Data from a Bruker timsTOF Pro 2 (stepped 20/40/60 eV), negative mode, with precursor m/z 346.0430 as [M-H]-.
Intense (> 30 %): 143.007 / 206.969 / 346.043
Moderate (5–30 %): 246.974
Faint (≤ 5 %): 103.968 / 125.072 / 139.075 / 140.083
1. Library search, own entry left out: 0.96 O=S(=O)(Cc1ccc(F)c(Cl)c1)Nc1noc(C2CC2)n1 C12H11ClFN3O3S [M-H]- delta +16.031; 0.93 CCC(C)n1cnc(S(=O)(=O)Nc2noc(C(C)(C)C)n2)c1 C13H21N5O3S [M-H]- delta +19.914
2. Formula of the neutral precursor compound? C13H15ClFN3O3S
3. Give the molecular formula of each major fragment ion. 206.969 C7H5ClFO2S-, 143.007 C7H5ClF-
4. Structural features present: sulfonamide; benzene ring; aryl fluoride; aryl chloride
5. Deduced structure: CC(C)(C)c1nc(NS(=O)(=O)Cc2ccc(F)c(Cl)c2)no1
6. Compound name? N-(5-tert-butyl-1,2,4-oxadiazol-3-yl)-1-(3-chloro-4-fluorophenyl)methanesulfonamide
